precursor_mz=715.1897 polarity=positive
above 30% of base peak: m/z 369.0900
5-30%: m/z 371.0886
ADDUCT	[2M+Na]+
NEUTRAL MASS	346.0999
FORMULA	C14H19FN2O5S
INSTRUMENT	Bruker timsTOF Pro 2
COLLISION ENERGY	40 eV
CCS	262.5
